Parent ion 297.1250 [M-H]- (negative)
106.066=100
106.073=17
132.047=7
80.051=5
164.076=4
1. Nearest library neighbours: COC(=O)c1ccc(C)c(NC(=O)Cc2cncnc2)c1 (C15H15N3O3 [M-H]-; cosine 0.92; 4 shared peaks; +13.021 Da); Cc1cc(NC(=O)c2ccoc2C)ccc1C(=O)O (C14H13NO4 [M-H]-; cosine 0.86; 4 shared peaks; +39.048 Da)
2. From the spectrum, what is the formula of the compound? C17H18N2O3
3. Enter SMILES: C(=O)(Cc1ccc(C)nc1)Nc1ccc(C)c(C(=O)OC)c1
4. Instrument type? Bruker timsTOF Pro 2
5. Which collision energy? 40 eV
6. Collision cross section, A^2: 180.1
